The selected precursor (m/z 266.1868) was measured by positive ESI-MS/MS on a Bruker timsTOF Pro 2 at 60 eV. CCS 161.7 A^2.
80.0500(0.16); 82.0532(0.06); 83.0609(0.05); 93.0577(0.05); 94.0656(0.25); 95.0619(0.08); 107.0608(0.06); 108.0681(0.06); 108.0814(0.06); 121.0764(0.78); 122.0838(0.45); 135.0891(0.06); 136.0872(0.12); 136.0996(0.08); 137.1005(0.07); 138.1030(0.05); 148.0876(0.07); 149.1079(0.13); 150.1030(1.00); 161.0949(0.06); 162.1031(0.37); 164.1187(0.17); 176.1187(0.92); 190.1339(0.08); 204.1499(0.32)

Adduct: [M+H]+
Candidate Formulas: C14H23N3O2 (+1.9 ppm), C11H24FN3O3 (-2.4 ppm), C9H24ClN7 (+5.1 ppm); 7 CHNOPSFCl formulas within 10 ppm
Formula: C14H23N3O2
Fragments: 176.1187 C10H14N3+, 150.1030 C8H12N3+, 121.0764 C7H9N2+
Smiles: CCc1nc(C)cc(N2CCCC(OCCO)C2)n1
